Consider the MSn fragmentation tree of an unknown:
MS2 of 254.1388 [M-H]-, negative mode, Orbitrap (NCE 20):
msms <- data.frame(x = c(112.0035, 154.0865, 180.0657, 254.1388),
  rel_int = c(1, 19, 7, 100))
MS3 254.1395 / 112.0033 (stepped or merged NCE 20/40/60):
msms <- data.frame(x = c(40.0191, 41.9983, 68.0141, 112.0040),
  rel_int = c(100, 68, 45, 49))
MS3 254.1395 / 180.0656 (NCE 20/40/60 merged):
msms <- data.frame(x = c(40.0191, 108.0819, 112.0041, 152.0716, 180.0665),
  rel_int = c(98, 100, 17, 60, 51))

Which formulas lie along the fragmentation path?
C13H20NO4-, minus C9H18O gives C4H2NO3-
C13H20NO4-, minus C4H10O gives C9H10NO3-
formula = C13H21NO4
smiles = CC(C)(C)OC(=O)N1C(C(=O)O)CC2CCCC21
